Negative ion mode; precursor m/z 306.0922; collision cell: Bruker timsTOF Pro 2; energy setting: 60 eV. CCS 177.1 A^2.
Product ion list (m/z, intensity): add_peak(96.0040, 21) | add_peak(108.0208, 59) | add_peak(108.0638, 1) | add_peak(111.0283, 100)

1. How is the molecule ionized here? [M-H]-
2. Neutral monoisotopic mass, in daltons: 307.0991
3. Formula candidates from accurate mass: C12H11F2N7O (+0.5 ppm), C14H17N3O3S (+1.3 ppm), C9H18ClN7OS (+4.1 ppm), C8H20Cl2FN5O2 (+5.4 ppm); 46 CHNOPSFCl formulas within 10 ppm
4. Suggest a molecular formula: C14H17N3O3S
5. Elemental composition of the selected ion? C14H16N3O3S-
6. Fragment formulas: 111.0283 C6H7S-, 108.0208 C4H2N3O-, 96.0040 C5H4S-
7. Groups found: carboxylic acid, amide, thiophene, pyrazole
8. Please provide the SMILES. c1cc(NC(=O)c2cc(C)c(C)s2)nn1C(C)(C)C(=O)O
